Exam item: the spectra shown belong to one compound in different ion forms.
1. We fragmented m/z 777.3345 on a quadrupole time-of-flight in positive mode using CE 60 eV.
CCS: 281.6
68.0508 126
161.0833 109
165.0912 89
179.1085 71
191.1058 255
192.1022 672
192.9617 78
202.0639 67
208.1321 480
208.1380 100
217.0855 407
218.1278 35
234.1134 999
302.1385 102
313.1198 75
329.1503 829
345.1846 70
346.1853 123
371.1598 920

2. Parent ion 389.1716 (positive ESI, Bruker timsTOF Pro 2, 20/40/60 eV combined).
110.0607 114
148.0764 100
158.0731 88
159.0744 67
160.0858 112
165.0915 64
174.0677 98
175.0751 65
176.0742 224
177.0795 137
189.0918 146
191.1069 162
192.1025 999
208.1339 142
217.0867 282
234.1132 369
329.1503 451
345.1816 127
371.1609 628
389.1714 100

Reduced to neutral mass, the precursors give 388.1636 from 777.3345 as [2M+H]+, 388.1643 from 389.1716 as [M+H]+.
Q: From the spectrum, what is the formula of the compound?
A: C20H24N2O6
Q: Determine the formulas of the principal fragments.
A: from the [2M+H]+ precursor, 371.1598 C20H23N2O5+; 329.1503 C18H21N2O4+; 234.1134 C13H16NO3+; 208.1321 C12H18NO2+; 192.1022 C11H14NO2+
Q: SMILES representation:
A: COc1cc2c(cc1OC)C(CC(=O)O)N(C(=O)Cc1c(C)noc1C)CC2
